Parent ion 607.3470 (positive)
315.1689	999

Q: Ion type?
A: [2M+Na]+
Q: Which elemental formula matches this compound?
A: C16H24N2O3
Q: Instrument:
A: Bruker timsTOF Pro 2
Q: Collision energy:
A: 20 eV
Q: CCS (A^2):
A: 232.0
